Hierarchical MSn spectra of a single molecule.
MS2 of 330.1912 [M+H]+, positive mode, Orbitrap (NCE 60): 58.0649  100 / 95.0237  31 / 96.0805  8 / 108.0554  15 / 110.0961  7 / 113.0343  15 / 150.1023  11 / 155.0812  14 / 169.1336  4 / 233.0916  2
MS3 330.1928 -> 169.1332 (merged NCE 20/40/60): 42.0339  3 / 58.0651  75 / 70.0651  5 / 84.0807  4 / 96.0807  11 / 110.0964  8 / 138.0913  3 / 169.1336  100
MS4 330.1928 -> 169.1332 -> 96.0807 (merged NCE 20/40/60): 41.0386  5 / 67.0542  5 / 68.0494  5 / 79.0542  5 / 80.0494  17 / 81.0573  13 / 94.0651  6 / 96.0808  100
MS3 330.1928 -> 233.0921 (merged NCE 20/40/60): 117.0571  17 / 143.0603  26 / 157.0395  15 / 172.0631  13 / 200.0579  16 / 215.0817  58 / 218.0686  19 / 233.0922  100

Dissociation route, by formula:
C17H24N5O2+ -(C8H7N3O)-> C9H17N2O+ -(C3H7NO)-> C6H10N+
Q: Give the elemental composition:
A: C17H23N5O2
Q: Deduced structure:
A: CC(=O)NCC1CCCN(Cc2noc(-c3cncc(C)c3)n2)C1
Q: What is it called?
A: N-[(1-{[5-(5-methylpyridin-3-yl)-1,2,4-oxadiazol-3-yl]methyl}piperidin-3-yl)methyl]acetamide
